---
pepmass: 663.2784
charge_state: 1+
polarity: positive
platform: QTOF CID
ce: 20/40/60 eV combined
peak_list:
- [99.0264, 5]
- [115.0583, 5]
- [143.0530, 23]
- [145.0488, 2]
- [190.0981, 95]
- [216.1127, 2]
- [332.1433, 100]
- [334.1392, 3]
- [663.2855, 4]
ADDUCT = [2M+H]+
FORMULA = C17H21N3O2S
GROUPS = amide; thioether; benzene ring; imidazole
SMILES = Cc1c[nH]c(=O)n1-c1cccc(NC(=O)CC2CCSCC2)c1
